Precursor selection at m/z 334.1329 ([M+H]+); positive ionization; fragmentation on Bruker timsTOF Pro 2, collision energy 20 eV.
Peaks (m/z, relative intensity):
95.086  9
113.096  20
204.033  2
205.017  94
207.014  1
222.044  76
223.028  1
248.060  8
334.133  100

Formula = C17H20ClN3O2
Smiles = CC(NC(=O)c1ccn(-c2ccc(Cl)cc2)n1)C1CCOCC1
Name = 1-(4-chlorophenyl)-N-[1-(oxan-4-yl)ethyl]-1H-pyrazole-3-carboxamide
